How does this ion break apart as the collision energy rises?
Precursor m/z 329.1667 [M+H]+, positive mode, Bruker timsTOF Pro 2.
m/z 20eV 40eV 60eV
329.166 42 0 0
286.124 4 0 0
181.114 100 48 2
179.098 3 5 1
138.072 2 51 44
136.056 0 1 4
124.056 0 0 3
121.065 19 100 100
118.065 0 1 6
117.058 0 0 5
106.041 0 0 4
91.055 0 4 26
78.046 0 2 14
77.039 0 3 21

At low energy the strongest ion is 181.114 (C10H14FN2+), but at high energy 121.065 (C8H9O+) outgrows it.
- Major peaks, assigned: 181.114 C10H14FN2+; 138.072 C8H9FN+; 121.065 C8H9O+; 91.055 C7H7+; 78.046 C6H6+; 77.039 C6H5+
- So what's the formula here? C19H21FN2O2
- Structure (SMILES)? COc1ccc(CC(=O)N2CCN(c3ccccc3F)CC2)cc1
